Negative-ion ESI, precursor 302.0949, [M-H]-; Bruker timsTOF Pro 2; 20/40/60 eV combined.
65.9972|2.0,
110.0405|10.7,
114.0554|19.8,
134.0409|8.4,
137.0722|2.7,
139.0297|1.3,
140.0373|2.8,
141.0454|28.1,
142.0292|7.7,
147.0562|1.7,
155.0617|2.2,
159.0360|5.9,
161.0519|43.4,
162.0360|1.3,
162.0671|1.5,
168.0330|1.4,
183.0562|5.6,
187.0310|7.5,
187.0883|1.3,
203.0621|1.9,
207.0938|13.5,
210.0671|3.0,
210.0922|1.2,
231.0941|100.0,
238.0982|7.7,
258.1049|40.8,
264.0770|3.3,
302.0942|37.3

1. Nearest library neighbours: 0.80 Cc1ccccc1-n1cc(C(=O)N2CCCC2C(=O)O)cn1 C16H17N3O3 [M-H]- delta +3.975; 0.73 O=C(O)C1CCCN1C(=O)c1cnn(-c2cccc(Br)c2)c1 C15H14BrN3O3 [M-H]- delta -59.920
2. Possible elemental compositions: C7H16ClF2N7O2 (-0.1 ppm), C15H14FN3O3 (+0.8 ppm), C11H13N9S (+2.4 ppm); 47 CHNOPSFCl formulas within 10 ppm
3. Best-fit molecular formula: C15H14FN3O3
4. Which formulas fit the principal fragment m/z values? 258.1049 C14H13FN3O-, 238.0982 C14H12N3O-, 231.0941 C13H12FN2O-, 187.0310 C10H4FN2O-, 161.0519 C9H6FN2-, 159.0360 C9H4FN2-, 141.0454 C9H5N2-, 114.0554 C5H8NO2-
5. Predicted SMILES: O=C(O)C1CCCN1C(=O)c1cnn(-c2ccccc2F)c1
